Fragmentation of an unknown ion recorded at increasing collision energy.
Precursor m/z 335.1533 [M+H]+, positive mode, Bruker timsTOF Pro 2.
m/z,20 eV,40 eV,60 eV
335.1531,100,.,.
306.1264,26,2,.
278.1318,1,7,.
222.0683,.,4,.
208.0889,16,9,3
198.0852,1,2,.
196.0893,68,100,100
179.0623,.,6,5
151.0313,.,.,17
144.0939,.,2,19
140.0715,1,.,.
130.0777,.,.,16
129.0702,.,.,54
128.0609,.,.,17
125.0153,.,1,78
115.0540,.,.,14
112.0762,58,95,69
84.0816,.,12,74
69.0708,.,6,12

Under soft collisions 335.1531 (C18H24ClN2O2+) leads; under hard collisions 196.0893 (C11H15ClN+) leads.
Q: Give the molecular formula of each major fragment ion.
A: 306.1264 C17H21ClNO2+, 208.0889 C12H15ClN+, 196.0893 C11H15ClN+, 151.0313 C9H8Cl+, 144.0939 C11H12+, 130.0777 C10H10+, 129.0702 C10H9+, 128.0609 C10H8+
Q: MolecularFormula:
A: C18H23ClN2O2
Q: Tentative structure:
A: CC1(C(=O)N2CCC(c3cccc(Cl)c3)CC2)CCC(=O)NC1
